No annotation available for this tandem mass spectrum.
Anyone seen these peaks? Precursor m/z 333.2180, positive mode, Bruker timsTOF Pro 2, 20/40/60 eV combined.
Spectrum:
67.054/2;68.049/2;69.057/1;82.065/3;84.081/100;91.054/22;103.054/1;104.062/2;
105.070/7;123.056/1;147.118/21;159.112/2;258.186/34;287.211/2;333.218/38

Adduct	[M+H]+
Formula	C19H28N2O3
Smiles	CCCCc1ccc(CC(=O)N2CCC(C)(NCC(=O)O)C2)cc1
